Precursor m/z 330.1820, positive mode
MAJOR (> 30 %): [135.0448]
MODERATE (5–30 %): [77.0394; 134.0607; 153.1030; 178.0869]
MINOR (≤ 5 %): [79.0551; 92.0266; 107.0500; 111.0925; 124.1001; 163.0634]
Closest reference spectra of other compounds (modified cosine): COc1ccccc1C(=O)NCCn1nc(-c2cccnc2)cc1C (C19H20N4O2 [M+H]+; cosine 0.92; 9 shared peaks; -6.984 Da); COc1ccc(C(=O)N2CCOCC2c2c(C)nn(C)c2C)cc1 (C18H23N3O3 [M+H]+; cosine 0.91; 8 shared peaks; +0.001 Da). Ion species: [M+H]+. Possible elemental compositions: C15H24FN3O4 (-1.1 ppm), C18H23N3O3 (+2.4 ppm), C12H25F2N3O5 (-4.6 ppm), C14H29ClFNO4 (-6.7 ppm); 36 CHNOPSFCl formulas within 10 ppm. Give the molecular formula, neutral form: C18H23N3O3. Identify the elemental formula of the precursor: C18H24N3O3+. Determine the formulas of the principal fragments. 153.1030 C8H13N2O+; 135.0448 C8H7O2+; 134.0607 C8H8NO+. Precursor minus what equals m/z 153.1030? C10H11NO2. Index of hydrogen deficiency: 9. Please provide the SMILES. COc1ccccc1C(=O)N1CCOCC1c1c(C)nn(C)c1C. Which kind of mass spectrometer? Bruker timsTOF Pro 2. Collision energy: 40 eV. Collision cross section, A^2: 178.8.
